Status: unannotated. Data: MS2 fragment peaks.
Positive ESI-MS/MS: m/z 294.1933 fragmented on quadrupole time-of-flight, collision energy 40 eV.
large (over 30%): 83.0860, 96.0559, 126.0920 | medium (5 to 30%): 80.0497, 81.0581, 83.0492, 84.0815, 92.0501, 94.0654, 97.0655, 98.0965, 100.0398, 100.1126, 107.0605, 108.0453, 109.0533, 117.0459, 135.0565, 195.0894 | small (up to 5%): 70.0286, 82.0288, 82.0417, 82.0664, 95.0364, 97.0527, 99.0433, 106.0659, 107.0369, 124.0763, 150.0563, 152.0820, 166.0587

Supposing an [M+H]+ ion, M works out to 294.1933 - 1.0073 = 293.1860 Da.
Q: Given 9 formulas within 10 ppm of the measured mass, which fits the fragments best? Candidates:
C12H28N3O3P -2.7 ppm, 64%
C14H23N5O2 +2.9 ppm, 100%
C9H21F2N9 -9.5 ppm, 73%
Evidence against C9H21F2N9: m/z 100.0398 is matched only by C4H6NO2+ from C14H23N5O2.
The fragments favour C14H23N5O2 (+2.9 ppm; RDBE 6).
Key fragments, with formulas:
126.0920 C7H12NO+, loss of C7H12N4O
100.0398 C4H6NO2+, loss of C10H18N4
96.0559 C4H6N3+, loss of C10H18N2O2
94.0654 C6H8N+, loss of C8H16N4O2
92.0501 C6H6N+, loss of C8H18N4O2
83.0860 C6H11+, loss of C8H13N5O2
80.0497 C5H6N+, loss of C9H18N4O2
Putative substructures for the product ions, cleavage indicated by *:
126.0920 *C(=O)N1CCC(C)CC1
96.0559 *CC(*)c1c[nH]nn1
83.0860 *CCC(C)CC*
80.0497 *C1CCN(*)CC1
Record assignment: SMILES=c1[nH]nnc1C1CN(C(=O)N2CCC(C)CC2)CC1OC; formula=C14H23N5O2
